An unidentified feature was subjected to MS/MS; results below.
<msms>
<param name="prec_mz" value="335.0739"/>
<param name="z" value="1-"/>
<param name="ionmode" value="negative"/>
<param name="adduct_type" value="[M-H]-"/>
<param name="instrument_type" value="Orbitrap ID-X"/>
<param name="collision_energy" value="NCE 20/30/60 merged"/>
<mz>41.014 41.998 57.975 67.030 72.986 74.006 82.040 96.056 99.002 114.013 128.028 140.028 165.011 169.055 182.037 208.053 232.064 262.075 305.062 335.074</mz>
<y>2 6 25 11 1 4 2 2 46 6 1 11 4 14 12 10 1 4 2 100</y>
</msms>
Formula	C15H17ClN4OS
Groups	amide; benzene ring; aryl chloride
Smiles	c1cc(Cl)cc(CCC(=O)NC2CN(c3nnc(C)s3)C2)c1
Name	3-(3-Chlorophenyl)-N-[1-(5-methyl-1,3,4-thiadiazol-2-yl)azetidin-3-yl]propanamide
